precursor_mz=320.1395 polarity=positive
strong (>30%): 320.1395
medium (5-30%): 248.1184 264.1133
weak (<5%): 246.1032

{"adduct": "[M+H]+", "neutral_mass": "319.1321", "formula": "C19H17N3O2", "fragments": "264.1133 C16H14N3O+; 248.1184 C16H14N3+", "smiles": "CCOC(=O)c1nc(N2CCc3ccccc32)c2ccccc2n1", "name": "ethyl 4-(2,3-dihydro-1H-indol-1-yl)quinazoline-2-carboxylate", "instrument": "Orbitrap ID-X", "collision_energy": "NCE 20"}
